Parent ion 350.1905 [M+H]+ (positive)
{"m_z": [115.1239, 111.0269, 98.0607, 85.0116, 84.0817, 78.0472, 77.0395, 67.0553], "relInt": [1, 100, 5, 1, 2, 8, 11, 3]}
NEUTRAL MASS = 349.1824
FORMULA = C18H27N3O2S
GROUPS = amide; lactam; tertiary amine; pyrrolidine; thiophene
SMILES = Cc1ccc(CN2CCC(CN(C)C(=O)C3CCCC(=O)N3)C2)s1
INSTRUMENT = Bruker timsTOF Pro 2
COLLISION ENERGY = 60 eV
CCS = 179.8
